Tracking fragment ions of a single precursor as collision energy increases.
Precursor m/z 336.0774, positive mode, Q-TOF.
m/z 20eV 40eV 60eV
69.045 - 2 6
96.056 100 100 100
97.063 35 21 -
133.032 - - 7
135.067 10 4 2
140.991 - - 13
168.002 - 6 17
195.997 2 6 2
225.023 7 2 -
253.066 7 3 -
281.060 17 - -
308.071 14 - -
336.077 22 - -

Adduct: [M+H]+
Fragments: 96.056 C4H6N3+
Formula: C13H11ClFN7O
Smiles: n1(C)ncnc1CNC(=O)c1cn(-c2cccc(Cl)c2F)nn1
